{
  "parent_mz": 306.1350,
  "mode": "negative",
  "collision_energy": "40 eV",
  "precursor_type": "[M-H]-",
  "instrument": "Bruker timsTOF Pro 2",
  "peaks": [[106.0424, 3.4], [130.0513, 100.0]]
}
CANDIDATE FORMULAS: C16H21NO5 (+1.0 ppm), C11H22ClN5O3 (+3.8 ppm), C12H22F5NS (+9.7 ppm); 25 CHNOPSFCl formulas within 10 ppm
FORMULA: C16H21NO5
FRAGMENTS: 130.0513 C5H8NO3-; 106.0424 C7H6O-
SMILES: CC(C)Oc1ccccc1CC(=O)N1CCOC(C(=O)O)C1
NAME: 4-{2-[2-(propan-2-yloxy)phenyl]acetyl}morpholine-2-carboxylic acid
